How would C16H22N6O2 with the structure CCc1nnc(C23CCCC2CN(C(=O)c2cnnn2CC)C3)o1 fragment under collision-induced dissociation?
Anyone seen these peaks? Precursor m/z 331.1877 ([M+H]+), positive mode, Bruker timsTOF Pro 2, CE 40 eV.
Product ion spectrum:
MZ,Rel. Int.
108.081,100
110.097,61
164.118,43
165.104,72
177.103,40
179.119,83
206.130,45
208.146,78
